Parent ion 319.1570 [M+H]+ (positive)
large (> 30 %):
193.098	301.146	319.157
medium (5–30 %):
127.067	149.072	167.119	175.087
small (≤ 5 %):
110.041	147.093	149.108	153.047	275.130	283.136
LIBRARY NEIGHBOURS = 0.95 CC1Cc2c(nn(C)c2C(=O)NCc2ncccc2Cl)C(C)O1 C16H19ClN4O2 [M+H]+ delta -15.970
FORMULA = C16H19FN4O2
PRECURSOR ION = C16H20FN4O2+
FRAGMENTS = 301.146 C16H18FN4O+; 275.130 C14H16FN4O+; 193.098 C10H13N2O2+; 153.047 C7H6FN2O+; 127.067 C6H8FN2+
SMILES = CC1Cc2c(nn(C)c2C(=O)NCc2ncccc2F)C(C)O1
NAME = rac-(5R,7S)-N-[(3-fluoropyridin-2-yl)methyl]-2,5,7-trimethyl-2H,4H,5H,7H-pyrano[3,4-c]pyrazole-3-carboxamide
INSTRUMENT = Bruker timsTOF Pro 2
COLLISION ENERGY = 20 eV
CCS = 176.5
